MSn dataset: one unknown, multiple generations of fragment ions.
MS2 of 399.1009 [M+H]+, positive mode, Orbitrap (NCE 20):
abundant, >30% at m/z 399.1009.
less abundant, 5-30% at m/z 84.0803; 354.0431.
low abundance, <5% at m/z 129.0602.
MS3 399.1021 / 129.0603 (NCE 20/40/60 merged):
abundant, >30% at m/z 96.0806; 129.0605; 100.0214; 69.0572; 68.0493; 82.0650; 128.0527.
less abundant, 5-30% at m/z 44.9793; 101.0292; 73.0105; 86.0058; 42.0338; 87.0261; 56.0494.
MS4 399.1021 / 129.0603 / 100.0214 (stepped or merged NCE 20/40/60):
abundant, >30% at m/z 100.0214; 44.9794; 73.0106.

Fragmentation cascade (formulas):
C15H22F3N2O3S2+, minus C9H11F3NO3S gives C6H11NS+, minus C2H5 gives C4H6NS+
{"formula": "C15H21F3N2O3S2", "smiles": "CN(C)CC1CSCCCN1S(=O)(=O)c1ccc(OC(F)(F)F)cc1"}
